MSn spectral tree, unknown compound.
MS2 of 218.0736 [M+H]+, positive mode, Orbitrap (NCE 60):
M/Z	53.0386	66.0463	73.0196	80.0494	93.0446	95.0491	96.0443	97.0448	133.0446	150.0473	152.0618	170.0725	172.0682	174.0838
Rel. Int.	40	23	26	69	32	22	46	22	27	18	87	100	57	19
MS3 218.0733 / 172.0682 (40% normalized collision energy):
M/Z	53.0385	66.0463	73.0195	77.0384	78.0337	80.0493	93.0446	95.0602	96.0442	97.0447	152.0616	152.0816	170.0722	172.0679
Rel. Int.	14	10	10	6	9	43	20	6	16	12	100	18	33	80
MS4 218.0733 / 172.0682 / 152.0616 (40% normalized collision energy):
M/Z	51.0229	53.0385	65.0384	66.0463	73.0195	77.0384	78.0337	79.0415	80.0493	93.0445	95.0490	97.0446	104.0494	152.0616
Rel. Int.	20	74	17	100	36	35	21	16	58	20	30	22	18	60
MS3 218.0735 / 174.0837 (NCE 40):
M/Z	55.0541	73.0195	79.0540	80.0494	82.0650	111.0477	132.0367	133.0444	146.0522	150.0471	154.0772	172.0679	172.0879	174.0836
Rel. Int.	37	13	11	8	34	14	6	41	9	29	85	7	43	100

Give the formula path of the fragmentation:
C8H10F2N3O2+, minus CH2O2 gives C7H8F2N3+, minus FH gives C7H7FN3+
C8H10F2N3O2+, minus CO2 gives C7H10F2N3+
- What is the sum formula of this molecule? C8H9F2N3O2
- Annotation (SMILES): O=C(O)C1CCc2nnc(C(F)F)n2C1
